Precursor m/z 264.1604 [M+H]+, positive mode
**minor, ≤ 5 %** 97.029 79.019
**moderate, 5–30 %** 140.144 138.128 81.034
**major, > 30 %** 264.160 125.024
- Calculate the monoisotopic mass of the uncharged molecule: 263.1521
- Formula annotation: C15H21NO3
- For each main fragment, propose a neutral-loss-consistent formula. 138.128 C9H16N+; 125.024 C6H5O3+; 81.034 C5H5O+
- Which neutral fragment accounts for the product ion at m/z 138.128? C6H6O3
- Total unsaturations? 6
- Give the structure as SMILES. CC=CCC1CCCN(Cc2ccc(C(=O)O)o2)C1
- Instrument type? Bruker timsTOF Pro 2
- CE: 20 eV
- Collision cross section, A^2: 165.7
